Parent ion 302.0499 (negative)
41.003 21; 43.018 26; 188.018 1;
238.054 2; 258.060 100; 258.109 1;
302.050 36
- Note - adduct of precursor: [M-H]-
- Which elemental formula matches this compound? C12H14FNO5S
- Give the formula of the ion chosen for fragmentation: C12H13FNO5S-
- Tentative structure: Cc1cccc(S(=O)(=O)N2CCOC(C(=O)O)C2)c1F
- Instrument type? Orbitrap ID-X
- Which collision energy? stepped or merged NCE 20/30/60
